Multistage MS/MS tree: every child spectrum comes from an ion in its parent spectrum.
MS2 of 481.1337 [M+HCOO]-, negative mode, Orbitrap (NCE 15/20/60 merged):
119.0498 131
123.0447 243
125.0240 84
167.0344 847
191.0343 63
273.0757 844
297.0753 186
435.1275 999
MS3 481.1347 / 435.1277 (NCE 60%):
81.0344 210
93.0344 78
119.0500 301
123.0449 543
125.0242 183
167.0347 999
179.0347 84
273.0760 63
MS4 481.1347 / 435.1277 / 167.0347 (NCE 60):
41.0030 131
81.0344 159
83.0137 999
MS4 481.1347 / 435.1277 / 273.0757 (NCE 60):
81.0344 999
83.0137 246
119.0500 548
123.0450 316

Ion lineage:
C22H25O12-, minus CH2O2 gives C21H23O10-, minus C13H16O6 gives C8H7O4-
C22H25O12-, minus CH2O2 gives C21H23O10-, minus C6H10O5 gives C15H13O5-
Question: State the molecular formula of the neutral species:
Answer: C21H24O10
Question: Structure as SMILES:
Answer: OC1C(O)C(CO)OC(Oc2cc(O)c(C(=O)CCc3ccc(O)cc3)c(O)c2)C1O
Question: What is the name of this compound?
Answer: Trilobatin
